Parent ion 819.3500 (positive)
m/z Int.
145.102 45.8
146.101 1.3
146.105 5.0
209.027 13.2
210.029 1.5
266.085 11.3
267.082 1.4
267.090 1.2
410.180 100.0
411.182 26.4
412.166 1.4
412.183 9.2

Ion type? [2M+H]+. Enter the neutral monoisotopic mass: 409.1712. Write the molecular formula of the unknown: C24H27NO3S. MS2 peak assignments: 410.180 C24H28NO3S+, 266.085 C13H16NO3S+, 209.027 C10H9O3S+, 145.102 C11H13+. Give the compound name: 4-(cyclopropanesulfonyl)-N-cyclopropyl-N-[3-(2-methylphenyl)cyclobutyl]benzamide. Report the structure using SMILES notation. O=S(=O)(c1ccc(C(=O)N(C2CC2)C2CC(c3ccccc3C)C2)cc1)C1CC1. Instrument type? Bruker timsTOF Pro 2. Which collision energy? 40 eV. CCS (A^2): 287.1.
